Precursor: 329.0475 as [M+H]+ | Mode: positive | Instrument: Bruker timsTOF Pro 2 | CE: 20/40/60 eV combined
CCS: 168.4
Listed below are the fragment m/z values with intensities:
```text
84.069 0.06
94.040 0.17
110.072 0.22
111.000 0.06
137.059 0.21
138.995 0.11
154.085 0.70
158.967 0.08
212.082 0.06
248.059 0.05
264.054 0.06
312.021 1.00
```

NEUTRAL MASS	328.0397
PRECURSOR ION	C12H14ClN4O3S+
FRAGMENTS	312.021 C12H11ClN3O3S+, 158.967 C6H4ClOS+, 111.000 C6H4Cl+, 110.072 C5H8N3+, 94.040 C4H4N3+
NEUTRAL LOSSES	H3N (ammonia) to 312.021
FORMULA	C12H13ClN4O3S
RDBE	8
GROUPS	amide, aniline nitrogen, sulfonamide, benzene ring, pyrazole, aryl chloride
SMILES	CCn1cc(NS(=O)(=O)c2cccc(Cl)c2)c(C(N)=O)n1
